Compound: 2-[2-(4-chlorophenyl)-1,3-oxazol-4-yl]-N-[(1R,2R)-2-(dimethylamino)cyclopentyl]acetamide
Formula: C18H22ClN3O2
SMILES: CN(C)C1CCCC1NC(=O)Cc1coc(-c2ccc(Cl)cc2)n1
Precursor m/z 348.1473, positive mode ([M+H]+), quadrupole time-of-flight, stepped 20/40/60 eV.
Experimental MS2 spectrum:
Ion m/z = 348.1479; 303.0900; 237.0431; 220.0175; 219.0328; 192.0221; 164.0270; 138.9951; 137.0158; 112.1126; 102.0467; 84.0812
Int. = 816; 1000; 141; 278; 57; 185; 110; 85; 344; 42; 39; 186
label = C18H23ClN3O2+; C16H16ClN2O2+; C11H10ClN2O2+; C11H7ClNO2+; C11H8ClN2O+; C10H7ClNO+; C9H7ClN+; -; -; C7H14N+; -; C5H10N+
